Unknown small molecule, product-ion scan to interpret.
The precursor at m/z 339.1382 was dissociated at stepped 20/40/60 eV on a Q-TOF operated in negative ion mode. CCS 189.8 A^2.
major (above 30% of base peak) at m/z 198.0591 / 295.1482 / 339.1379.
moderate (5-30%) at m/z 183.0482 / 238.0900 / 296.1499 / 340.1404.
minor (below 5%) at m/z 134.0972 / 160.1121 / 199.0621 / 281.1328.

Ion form [M-H]-; neutral M computed as 339.1382 + 1.0073 = 340.1455.
Considering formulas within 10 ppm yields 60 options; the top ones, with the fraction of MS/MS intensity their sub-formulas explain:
C16H24N2O4S -0.6 ppm, 84%
C14H18F2N6O2 -1.3 ppm, 84%
C10H25N6O3PS +2.4 ppm, 83%
C15H22FN4O2P -2.8 ppm, 84%
C9H21FN8O3S +3.9 ppm, 84%
Coverage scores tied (C16H24N2O4S, C14H18F2N6O2); formula set to C16H24N2O4S (-0.6 ppm, RDBE 6).
Sub-formulas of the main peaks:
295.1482 C15H23N2O2S-, loss of carbon dioxide (CO2)
281.1328 C14H21N2O2S-, loss of C2H2O2
238.0900 C12H16NO2S-, loss of C4H7NO2
198.0591 C9H12NO2S-, loss of C7H11NO2
183.0482 C9H11O2S-, loss of C7H12N2O2
The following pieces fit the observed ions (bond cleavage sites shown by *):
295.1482 *CN1CCC(NS(=O)(=O)c2ccccc2CCC)CC1
281.1328 *N1CCC(NS(=O)(=O)c2ccccc2CCC)CC1
198.0591 *NS(=O)(=O)c1ccccc1CCC
183.0482 *S(=O)(=O)c1ccccc1CCC
Conclusion: 2-[4-(2-propylbenzenesulfonamido)piperidin-1-yl]acetic acid, C16H24N2O4S, CCCc1ccccc1S(=O)(=O)NC1CCN(CC(=O)O)CC1.
